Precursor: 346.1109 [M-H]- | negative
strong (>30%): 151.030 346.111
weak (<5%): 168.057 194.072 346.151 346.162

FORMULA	C16H15F2N5O2
SMILES	c1(N2CCN(c3nc4ccc(F)cc4o3)CC2)nc(C)c(F)c(=O)[nH]1
INSTRUMENT	Orbitrap ID-X
COLLISION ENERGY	NCE 20
